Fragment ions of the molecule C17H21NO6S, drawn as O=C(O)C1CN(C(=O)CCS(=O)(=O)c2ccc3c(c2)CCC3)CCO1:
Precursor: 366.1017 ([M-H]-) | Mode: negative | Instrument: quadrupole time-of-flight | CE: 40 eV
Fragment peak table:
63.963 <25> [O2S-]  117.071 <178> [C9H9-]  133.065 <23>  181.033 <999> [C9H9O2S-]  184.061 <40> [C8H10NO4-]
CCS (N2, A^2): 178.7
